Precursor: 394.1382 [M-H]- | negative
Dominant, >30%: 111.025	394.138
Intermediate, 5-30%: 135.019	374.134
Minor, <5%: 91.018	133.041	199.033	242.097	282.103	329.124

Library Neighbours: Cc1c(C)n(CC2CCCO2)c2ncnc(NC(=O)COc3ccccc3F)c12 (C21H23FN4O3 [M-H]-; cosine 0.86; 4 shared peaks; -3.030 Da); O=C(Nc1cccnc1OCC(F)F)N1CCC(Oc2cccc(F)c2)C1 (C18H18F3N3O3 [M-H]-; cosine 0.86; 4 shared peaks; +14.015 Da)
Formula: C19H20F3N3O3
Fragments: 374.134 C19H18F2N3O3-, 135.019 C6H3N2O2-, 133.041 C7H5N2O-
Rdbe: 10
Groups: urea; benzene ring; pyridine; piperidine; aryl fluoride
Smiles: C1CN(C(=O)Nc2cccnc2OCC(F)F)CCC1Oc1ccc(F)cc1
Instrument: Bruker timsTOF Pro 2
Collision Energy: 20/40/60 eV combined
Ccs: 218.2
